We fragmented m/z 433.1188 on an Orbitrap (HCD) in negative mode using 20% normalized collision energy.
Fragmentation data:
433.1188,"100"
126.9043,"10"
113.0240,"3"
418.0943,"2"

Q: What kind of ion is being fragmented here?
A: [M-H]-
Q: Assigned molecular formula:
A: C19H22N4O6S
Q: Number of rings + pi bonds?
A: 11
Q: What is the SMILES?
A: COc1ccc(-c2c(C)nn3c2NC(=O)CCC3=O)cc1S(=O)(=O)N1CCOCC1
Q: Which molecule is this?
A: 3-[4-METHOXY-3-(MORPHOLINE-4-SULFONYL)PHENYL]-2-METHYL-4H,5H,6H,7H,8H-PYRAZOLO[1,5-A][1,3]DIAZEPINE-5,8-DIONE
